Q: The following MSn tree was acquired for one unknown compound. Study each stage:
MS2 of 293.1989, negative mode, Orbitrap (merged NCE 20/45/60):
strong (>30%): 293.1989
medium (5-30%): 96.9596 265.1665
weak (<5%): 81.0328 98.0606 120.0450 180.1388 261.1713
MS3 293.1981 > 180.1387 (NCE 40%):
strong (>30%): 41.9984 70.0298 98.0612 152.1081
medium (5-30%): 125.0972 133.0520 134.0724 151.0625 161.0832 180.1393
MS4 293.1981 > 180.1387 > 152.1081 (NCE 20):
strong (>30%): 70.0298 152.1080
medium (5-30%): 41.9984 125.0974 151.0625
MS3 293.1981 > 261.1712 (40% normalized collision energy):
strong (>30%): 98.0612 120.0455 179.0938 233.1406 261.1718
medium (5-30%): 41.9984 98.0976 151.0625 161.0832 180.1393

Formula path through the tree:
C15H25N4O2- -(C4H7N3O)-> C11H18NO- -(C2H4)-> C9H14NO-
C15H25N4O2- -(CH4O)-> C14H21N4O-
adduct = [M-H]-
formula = C15H26N4O2
smiles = C(C)C(CC)(CNC(=O)C1(Cc2cn[nH]n2)CCC1)OC
name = N-(2-ethyl-2-methoxybutyl)-1-[(1H-1,2,3-triazol-5-yl)methyl]cyclobutane-1-carboxamide
